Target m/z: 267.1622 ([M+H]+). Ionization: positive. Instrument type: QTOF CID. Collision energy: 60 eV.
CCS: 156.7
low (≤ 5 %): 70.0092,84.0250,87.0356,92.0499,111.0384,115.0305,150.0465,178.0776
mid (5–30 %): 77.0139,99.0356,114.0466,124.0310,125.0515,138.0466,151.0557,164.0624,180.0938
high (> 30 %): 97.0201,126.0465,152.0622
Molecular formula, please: C13H19FN4O
Q: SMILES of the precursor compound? Fc1cnc(N2CCCC2CN2CCOCC2)nc1
